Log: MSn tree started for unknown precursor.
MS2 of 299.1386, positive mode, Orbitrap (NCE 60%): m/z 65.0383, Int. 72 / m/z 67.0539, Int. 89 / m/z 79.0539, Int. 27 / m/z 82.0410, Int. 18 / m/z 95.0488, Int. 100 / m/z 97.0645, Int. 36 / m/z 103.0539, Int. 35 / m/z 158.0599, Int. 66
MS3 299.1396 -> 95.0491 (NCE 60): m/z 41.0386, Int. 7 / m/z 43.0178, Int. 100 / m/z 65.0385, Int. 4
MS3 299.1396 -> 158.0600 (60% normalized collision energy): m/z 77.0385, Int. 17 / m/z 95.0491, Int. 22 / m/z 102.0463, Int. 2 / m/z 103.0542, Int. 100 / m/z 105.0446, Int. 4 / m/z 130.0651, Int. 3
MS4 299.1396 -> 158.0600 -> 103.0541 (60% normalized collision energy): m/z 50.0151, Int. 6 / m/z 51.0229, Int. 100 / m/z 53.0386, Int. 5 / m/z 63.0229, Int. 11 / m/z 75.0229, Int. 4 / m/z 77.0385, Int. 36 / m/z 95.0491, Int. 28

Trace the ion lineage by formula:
C17H19N2O3+ -(C11H12N2O2)-> C6H7O+
C17H19N2O3+ -(C7H11NO2)-> C10H8NO+ -(C2HNO)-> C8H7+
Question: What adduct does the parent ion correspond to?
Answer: [M+H]+
Question: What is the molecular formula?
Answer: C17H18N2O3
Question: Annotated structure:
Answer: COCC(NC(=O)c1cc2cccc(C)c2[nH]1)c1ccco1
